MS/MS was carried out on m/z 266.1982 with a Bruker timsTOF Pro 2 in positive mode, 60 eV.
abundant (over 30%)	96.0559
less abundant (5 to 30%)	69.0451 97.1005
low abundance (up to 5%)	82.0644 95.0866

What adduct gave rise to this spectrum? [M+H]+. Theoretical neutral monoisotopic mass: 265.1903. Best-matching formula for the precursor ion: C13H24N5O+. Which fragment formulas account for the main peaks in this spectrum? 97.1005 C7H13+, 96.0559 C4H6N3+, 69.0451 C3H5N2+. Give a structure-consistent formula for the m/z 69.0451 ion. C3H5N2+. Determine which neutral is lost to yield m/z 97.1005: C6H11N5O. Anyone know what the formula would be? C13H23N5O. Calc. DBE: 5. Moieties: urea. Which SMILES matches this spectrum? CN(C(=O)NCc1ncn(C)n1)C1CCCCCC1. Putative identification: 1-cycloheptyl-1-methyl-3-[(1-methyl-1H-1,2,4-triazol-3-yl)methyl]urea.
